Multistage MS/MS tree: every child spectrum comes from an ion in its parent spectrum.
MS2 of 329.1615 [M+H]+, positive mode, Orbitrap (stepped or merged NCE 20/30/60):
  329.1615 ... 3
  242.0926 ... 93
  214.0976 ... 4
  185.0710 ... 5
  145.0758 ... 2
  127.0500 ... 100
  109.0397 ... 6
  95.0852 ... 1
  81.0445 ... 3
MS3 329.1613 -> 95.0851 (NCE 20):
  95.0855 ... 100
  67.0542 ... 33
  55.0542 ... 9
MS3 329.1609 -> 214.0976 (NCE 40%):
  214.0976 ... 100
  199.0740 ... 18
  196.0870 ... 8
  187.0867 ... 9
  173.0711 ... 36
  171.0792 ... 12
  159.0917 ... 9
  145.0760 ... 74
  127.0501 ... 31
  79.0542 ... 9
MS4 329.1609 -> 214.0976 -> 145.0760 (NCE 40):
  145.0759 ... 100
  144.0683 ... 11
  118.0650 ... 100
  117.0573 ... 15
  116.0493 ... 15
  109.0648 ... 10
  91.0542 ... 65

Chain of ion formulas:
C17H21N4O3+ -(C5H9NO2)-> C12H12N3O+ -(C3H3NO)-> C9H9N2+
- Formula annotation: C17H20N4O3
- Annotation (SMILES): Cc1ccc(NC(=O)c2cn(C)cn2)cc1C(=O)N1CCOCC1
